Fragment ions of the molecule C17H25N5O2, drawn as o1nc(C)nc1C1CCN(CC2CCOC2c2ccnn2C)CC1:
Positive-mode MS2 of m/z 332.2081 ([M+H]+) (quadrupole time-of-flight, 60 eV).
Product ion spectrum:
strong (>30%): 137.071 96.081 69.045 83.024 180.113 83.060
medium (5-30%): 80.050 94.066
CCS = 178.2
